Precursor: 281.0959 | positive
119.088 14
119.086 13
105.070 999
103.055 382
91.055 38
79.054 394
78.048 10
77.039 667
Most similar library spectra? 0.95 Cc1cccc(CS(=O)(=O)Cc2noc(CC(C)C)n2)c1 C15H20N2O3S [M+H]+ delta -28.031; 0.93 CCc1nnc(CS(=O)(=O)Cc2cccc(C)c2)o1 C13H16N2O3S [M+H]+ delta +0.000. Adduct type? [M+H]+. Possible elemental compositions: C13H16N2O3S (+1.6 ppm), C11H13FN6S (-7.2 ppm), C13H16F4S (-8.1 ppm); 34 CHNOPSFCl formulas within 10 ppm. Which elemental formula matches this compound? C13H16N2O3S. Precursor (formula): C13H17N2O3S+. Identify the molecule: 2-ethyl-5-{[(2-methylphenyl)methanesulfonyl]methyl}-1,3,4-oxadiazole. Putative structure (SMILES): CCc1nnc(CS(=O)(=O)Cc2ccccc2C)o1. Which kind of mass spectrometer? Bruker timsTOF Pro 2. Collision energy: 60 eV. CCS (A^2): 156.7.
